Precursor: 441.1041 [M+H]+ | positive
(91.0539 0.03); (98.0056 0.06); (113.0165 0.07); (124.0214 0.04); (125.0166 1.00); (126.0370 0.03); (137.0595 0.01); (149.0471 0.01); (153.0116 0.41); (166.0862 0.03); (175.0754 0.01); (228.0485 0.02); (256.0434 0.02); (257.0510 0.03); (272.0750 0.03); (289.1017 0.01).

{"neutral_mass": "440.0977", "formula": "C21H20N4O3S2", "fragments": "153.0116 C6H5N2OS+, 126.0370 C6H8NS+, 125.0166 C5H5N2S+, 124.0214 C6H6NS+, 113.0165 C4H5N2S+, 91.0539 C7H7+", "diagnostic_ions": "91.0539 = benzyl/tropylium", "smiles": "COc1cccc(C2CC(c3cccs3)=NN2C(=O)CSc2ncccn2)c1OC", "instrument": "Orbitrap ID-X", "collision_energy": "NCE 60"}
